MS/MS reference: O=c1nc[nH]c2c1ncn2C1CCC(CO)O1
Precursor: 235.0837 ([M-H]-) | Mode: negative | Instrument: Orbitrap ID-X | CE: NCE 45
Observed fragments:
92.025	7
126.030	4
132.056	3
134.023	15
135.031	100
175.062	4
235.083	4
